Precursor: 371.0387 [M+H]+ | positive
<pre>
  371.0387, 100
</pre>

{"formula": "C18H15BrN2O2", "smiles": "COc1ccc(Br)cc1C(=O)Nc1cccc2nc(C)ccc12", "instrument": "Orbitrap ID-X", "collision_energy": "NCE 20%"}
